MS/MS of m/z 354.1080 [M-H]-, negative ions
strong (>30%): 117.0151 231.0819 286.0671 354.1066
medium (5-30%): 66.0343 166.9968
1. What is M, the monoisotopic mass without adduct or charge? 355.1155
2. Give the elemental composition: C19H18FN3OS
3. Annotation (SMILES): CCN1CCc2nc3sc(C(=O)c4ccc(F)cc4)c(N)c3cc2C1
4. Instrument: Orbitrap ID-X
5. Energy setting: NCE 45%
